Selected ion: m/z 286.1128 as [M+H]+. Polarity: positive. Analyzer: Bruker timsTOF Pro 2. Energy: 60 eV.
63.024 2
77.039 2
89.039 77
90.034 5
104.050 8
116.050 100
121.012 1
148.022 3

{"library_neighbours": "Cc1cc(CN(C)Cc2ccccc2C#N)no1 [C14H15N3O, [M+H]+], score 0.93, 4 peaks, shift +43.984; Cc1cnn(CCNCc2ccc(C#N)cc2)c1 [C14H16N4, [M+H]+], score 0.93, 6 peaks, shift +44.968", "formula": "C14H15N5S", "precursor_ion": "C14H16N5S+", "diagnostic_ions": "77.039 = phenyl", "name": "4-{[(1-cyclopentyl-1H-1,2,3,4-tetrazol-5-yl)sulfanyl]methyl}benzonitrile", "smiles": "N#Cc1ccc(CSc2nnnn2C2CCCC2)cc1"}
